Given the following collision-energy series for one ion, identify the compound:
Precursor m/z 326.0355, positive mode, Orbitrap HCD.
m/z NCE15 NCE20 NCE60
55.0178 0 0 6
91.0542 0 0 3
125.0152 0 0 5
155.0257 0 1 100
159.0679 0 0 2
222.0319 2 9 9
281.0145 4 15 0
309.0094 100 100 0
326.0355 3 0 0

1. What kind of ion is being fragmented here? [M+H]+
2. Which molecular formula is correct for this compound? C13H12ClN3O3S
3. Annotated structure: COc1ccc(Cl)cc1-c1cc(=O)[nH]c(=S)n1CC(N)=O
